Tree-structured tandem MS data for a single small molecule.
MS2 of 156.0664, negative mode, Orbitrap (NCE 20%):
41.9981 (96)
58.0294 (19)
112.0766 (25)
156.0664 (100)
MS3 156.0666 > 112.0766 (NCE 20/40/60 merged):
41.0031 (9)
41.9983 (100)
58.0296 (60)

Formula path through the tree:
C7H10NO3- -(CO2)-> C6H10NO-
Q: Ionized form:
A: [M-H]-
Q: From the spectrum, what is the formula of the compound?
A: C7H11NO3
Q: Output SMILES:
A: O=C(O)CC1CCCC(=O)N1
